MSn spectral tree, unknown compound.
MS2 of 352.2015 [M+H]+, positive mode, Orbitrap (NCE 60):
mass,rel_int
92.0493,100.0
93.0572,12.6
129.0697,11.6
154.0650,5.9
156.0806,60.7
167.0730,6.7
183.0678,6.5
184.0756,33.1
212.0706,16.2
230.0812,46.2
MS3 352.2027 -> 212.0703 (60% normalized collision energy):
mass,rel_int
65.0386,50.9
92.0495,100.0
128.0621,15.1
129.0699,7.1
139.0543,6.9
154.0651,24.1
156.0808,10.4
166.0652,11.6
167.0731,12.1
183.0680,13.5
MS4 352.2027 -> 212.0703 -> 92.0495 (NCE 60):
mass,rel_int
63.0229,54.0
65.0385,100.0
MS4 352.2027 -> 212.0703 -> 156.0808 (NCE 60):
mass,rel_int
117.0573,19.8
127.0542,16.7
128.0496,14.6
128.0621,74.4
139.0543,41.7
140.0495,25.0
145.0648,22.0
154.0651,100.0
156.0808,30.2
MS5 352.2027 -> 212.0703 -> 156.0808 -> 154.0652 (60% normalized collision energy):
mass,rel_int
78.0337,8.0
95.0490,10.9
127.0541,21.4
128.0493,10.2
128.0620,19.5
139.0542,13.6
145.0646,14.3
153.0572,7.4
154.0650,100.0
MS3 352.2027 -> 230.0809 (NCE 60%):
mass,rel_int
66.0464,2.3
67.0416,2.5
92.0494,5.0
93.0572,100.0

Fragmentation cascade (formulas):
C21H26N3O2+ -(C8H16N2)-> C13H10NO2+ -(C7H4O2)-> C6H6N+
C21H26N3O2+ -(C8H16N2)-> C13H10NO2+ -(C2O2)-> C11H10N+ -(H2)-> C11H8N+
- Candidate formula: C21H25N3O2
- Annotated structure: O=C(c1cccc(OCc2cccnc2)c1)N1CCC2CNCC2CC1
